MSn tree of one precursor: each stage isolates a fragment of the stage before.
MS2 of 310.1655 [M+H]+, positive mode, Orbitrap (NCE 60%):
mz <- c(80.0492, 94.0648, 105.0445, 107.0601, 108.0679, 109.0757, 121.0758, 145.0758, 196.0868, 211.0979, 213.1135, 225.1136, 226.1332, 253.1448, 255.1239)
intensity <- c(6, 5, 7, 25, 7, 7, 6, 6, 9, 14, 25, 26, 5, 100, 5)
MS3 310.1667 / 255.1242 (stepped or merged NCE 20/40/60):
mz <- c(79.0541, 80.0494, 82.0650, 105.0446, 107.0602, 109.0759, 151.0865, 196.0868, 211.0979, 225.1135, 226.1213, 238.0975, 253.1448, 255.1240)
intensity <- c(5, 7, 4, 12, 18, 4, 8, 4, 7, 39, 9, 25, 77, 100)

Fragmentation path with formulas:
C17H20N5O+, minus C3H5N gives C14H15N4O+
Which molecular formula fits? C17H19N5O. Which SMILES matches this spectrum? CC1=NOC(CNc2nc(-c3cccnc3)nc3c2CCC3)C1.
